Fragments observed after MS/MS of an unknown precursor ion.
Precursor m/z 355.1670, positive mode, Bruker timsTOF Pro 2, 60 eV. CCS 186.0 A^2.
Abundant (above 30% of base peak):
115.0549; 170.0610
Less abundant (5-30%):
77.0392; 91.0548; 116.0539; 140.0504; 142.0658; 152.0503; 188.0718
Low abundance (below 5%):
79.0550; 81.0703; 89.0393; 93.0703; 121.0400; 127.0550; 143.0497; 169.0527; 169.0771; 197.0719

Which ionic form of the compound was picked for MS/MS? [M+H]+
Proposed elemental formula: C20H22N2O4
Annotated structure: O=C(NC1CC(O)C12CCOCC2)c1cc(Oc2ccccc2)ccn1
Identify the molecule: N-[(1R,3R)-3-hydroxy-7-oxaspiro[3.5]nonan-1-yl]-4-phenoxypyridine-2-carboxamide
